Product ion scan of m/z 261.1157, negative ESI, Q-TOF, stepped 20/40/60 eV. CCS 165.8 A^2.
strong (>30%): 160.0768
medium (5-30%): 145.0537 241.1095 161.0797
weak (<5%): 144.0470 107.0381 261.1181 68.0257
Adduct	[M-H]-
Formula	C13H15FN4O
Smiles	CC(C)(C(=O)NCc1nnc[nH]1)c1ccccc1F
